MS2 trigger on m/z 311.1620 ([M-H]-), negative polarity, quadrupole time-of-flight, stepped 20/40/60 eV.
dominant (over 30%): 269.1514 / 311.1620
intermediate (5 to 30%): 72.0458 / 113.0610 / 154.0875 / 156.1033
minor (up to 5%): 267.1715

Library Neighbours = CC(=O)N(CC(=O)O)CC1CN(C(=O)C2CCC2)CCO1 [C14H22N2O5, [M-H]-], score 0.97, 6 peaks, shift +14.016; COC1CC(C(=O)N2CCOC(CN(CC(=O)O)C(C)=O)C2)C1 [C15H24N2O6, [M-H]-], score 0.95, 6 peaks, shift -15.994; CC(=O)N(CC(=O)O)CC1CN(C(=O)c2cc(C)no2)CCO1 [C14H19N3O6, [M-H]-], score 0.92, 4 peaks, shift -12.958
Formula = C15H24N2O5
Precursor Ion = C15H23N2O5-
Fragments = 269.1514 C13H21N2O4-; 113.0610 C6H9O2-; 72.0458 C3H6NO-
Groups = carboxylic acid, amide, morpholine
Smiles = CC(=O)N(CC(=O)O)CC1CN(C(=O)C2CC(C)C2)CCO1
